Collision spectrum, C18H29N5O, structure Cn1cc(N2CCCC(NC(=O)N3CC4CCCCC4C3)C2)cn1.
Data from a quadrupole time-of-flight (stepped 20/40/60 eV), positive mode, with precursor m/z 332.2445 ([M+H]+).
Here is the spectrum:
strong (>30%): 126.128 [C8H16N+] 164.119 [C9H14N3+] 207.125 [C10H15N4O+] 332.245 [C18H30N5O+]
medium (5-30%): 67.054 [C5H7+] 108.056 [C5H6N3+] 109.101 [C8H13+] 136.087 [C7H10N3+] 152.108 [C9H14NO+]
weak (<5%): 81.070 [C6H9+] 95.060 [C5H7N2+] 95.086 [C7H11+] 96.059 [C6H8O+] 110.072 [C5H8N3+] 122.071 [C6H8N3+] 123.082 [C8H11O+]
